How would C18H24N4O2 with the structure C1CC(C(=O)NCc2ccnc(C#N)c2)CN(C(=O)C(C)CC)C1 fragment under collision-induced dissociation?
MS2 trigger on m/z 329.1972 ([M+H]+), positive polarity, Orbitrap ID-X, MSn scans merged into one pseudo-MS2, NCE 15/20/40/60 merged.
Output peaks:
56.0494	26	C3H6N+
57.0697	30	C4H9+
84.0806	100	C5H10N+
112.0756	27	C6H10NO+
117.0446	30	C7H5N2+
216.1132	10	C12H14N3O+
245.1397	96	C13H17N4O+
329.1973	42	C18H25N4O2+
